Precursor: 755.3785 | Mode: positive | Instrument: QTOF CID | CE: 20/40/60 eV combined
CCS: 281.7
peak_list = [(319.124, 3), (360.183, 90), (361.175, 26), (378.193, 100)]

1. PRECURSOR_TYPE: [2M+H]+
2. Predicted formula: C21H23N5O2
3. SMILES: n1(-c2ccc(C(=O)N3CCN(C)CC3CN)cc2)cnc2ccccc2c1=O
